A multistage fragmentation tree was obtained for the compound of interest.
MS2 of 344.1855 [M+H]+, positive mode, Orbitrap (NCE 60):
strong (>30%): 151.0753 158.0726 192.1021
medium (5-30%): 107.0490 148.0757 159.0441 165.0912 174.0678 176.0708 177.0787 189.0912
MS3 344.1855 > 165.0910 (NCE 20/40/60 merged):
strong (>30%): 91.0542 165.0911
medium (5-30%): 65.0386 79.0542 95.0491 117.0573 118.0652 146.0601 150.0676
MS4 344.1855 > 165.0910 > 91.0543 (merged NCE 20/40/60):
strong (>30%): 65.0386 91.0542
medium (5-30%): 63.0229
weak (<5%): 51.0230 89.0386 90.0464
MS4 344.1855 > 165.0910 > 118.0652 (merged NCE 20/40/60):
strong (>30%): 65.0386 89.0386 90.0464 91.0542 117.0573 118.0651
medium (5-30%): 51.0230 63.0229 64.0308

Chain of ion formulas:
C20H26NO4+ -(C10H13NO2)-> C10H13O2+ -(C3H6O2)-> C7H7+
1. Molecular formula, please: C20H25NO4
2. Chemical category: Isoquinolines and derivatives / Benzylisoquinolines
3. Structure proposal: COc1ccc(CC2NCCc3cc(OC)c(OC)cc32)cc1OC
4. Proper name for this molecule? Tetrahydropapaverine
